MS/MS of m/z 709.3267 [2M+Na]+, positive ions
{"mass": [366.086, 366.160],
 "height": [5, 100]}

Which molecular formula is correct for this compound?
C19H22FN3O2
Degree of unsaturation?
10
Instrument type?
Bruker timsTOF Pro 2
CE:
40 eV
CCS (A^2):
255.1
